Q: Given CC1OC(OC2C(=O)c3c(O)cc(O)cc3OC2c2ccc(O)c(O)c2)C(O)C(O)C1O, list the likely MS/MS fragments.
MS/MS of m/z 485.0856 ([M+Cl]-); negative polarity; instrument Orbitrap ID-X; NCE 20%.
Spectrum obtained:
#Ion m/z | INTENSITY | ion
125.025 | 4 | C6H5O3-
151.004 | 37 | C7H3O4-
285.041 | 22 | C15H9O6-
302.045 | 3 | C15H10O7-
303.011 | 2 | 
303.051 | 53 | C15H11O7-
449.109 | 100 | C21H21O11-
